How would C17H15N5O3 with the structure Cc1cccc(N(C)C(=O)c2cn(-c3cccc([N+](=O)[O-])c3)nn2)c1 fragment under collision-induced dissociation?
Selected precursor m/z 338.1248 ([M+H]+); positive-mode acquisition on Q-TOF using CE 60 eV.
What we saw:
dominant: 91.055 [C7H7+], 147.068 [C7H7N4+]
intermediate: 76.032 [C6H4+], 77.039 [C6H5+], 117.058 [C8H7N+], 118.066 [C8H8N+], 130.066 [C9H8N+], 144.082, 146.060 [C9H8NO+], 205.078, 219.092, 220.100
Collision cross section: 258.2
